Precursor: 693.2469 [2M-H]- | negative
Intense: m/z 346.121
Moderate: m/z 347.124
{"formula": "C17H18FN3O4", "fragments": "346.121 C17H17FN3O4-", "instrument": "Bruker timsTOF Pro 2", "collision_energy": "20 eV", "ccs": "250.6"}
